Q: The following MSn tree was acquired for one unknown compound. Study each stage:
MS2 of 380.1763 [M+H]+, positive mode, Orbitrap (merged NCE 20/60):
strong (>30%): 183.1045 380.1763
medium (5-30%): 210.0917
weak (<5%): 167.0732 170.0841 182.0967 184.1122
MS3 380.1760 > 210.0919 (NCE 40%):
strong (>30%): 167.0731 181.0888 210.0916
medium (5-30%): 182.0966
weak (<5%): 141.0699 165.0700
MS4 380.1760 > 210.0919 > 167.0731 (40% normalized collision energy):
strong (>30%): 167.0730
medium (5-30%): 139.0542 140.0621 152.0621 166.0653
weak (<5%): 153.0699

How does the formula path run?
C25H22N3O+ -(C11H10N2)-> C14H12NO+ -(C2H3O)-> C12H9N+
{"formula": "C25H21N3O", "class": "Pyridines and derivatives / Phenylpyridines", "name": "Wnt-C59", "smiles": "Cc1cc(-c2ccc(CC(=O)Nc3ccc(-c4cccnc4)cc3)cc2)ccn1"}
